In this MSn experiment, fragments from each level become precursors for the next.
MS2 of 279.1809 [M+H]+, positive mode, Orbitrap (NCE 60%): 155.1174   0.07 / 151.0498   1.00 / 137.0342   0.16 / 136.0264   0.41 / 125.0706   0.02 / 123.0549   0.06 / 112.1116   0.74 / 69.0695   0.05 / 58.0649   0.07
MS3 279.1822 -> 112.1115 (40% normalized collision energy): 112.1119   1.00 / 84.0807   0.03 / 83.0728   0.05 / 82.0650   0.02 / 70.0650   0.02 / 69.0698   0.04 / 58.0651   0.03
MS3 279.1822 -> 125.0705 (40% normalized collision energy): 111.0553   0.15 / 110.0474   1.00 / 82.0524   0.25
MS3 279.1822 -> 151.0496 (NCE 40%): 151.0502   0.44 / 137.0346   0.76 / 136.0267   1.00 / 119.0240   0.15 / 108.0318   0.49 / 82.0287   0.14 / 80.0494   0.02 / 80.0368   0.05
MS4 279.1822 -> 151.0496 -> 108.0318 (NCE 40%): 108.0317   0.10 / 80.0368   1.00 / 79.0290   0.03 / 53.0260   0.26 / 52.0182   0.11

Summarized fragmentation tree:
C14H23N4O2+ -(C7H9N3O2)-> C7H14N+
C14H23N4O2+ -(C8H14N2O)-> C6H9N2O+
C14H23N4O2+ -(C7H16N2)-> C7H7N2O2+ -(C2H3O)-> C5H4N2O+
Molecular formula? C14H22N4O2. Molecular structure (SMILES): COc1ccc(NC(=O)NCC2CCN(C)CC2)cn1.
